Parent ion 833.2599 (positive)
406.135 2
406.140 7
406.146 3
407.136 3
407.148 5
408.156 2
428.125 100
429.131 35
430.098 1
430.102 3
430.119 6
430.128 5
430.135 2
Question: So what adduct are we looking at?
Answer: [2M+Na]+
Question: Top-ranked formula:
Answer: C19H23N3O5S
Question: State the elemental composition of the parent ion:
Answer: C38H46N6NaO10S2+
Question: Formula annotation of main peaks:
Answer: 428.125 C19H23N3NaO5S+
Question: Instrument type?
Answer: Bruker timsTOF Pro 2
Question: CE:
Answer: 40 eV
Question: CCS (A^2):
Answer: 277.3
